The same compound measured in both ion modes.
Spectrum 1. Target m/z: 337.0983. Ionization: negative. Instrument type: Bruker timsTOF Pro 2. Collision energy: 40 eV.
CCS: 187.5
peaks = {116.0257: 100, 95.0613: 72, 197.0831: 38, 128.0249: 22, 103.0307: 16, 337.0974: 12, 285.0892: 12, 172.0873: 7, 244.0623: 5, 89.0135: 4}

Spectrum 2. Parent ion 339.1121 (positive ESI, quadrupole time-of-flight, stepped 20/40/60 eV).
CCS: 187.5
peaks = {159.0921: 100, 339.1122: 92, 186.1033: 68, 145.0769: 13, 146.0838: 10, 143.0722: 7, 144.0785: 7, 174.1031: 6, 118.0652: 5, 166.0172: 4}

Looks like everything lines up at 338.1056 from 337.0983 as [M-H]-, 338.1048 from 339.1121 as [M+H]+ neutral.
1. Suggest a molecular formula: C17H15ClN6
2. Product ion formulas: from the [M+H]+ precursor, 186.1033 C11H12N3+; 174.1031 C10H12N3+; 166.0172 C7H5ClN3+
3. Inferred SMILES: c1c(C#N)cnc(NCc2ccc(-n3nc(C)cc3C)nc2)c1Cl
